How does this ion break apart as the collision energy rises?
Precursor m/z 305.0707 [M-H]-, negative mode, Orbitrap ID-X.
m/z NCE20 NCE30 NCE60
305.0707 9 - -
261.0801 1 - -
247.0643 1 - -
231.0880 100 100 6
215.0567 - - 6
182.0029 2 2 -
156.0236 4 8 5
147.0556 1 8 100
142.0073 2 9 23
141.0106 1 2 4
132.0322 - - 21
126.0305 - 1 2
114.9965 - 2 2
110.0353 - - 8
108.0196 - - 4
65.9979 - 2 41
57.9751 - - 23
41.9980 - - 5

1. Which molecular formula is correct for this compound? C13H14N4O3S
2. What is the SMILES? n1c(SCC(=O)Nc2cccc(OC)c2)[nH]c(N)cc1=O
